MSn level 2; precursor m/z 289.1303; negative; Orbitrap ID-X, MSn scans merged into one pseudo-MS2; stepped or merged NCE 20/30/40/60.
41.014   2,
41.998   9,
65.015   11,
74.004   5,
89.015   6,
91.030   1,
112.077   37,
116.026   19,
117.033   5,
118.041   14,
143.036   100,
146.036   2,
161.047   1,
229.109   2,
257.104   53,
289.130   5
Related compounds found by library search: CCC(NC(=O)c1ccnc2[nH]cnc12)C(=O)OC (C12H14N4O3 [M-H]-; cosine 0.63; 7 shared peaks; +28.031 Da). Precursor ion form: [M-H]-. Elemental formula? C14H18N4O3. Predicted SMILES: c1(C(=O)NCCC(C)(C)C(=O)OC)ccnc2nc[nH]c12.
